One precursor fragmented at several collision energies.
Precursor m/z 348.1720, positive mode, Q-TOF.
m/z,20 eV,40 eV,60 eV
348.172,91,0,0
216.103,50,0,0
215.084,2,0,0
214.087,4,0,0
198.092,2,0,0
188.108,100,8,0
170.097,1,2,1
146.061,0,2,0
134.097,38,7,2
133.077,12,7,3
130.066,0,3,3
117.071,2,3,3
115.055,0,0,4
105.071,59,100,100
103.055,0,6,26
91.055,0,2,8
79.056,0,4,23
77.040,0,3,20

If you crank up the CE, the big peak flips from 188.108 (C12H14NO+) to 105.071 (C8H9+).
{"adduct": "[M+H]+", "formula": "C21H21N3O2", "smiles": "Cc1ccc(-c2noc(C3CC(=O)N(CCc4ccccc4)C3)n2)cc1"}
